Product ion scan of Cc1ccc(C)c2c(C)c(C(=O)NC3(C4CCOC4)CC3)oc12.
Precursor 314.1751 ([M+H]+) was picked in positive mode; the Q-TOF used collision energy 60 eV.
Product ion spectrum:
Mass: 131.086 91.055 116.062 115.055 187.076 129.070 128.062 159.081 103.055 127.055 105.070 144.057 77.039
intensity: 100 69 65 54 32 18 14 6 5 5 4 3 2
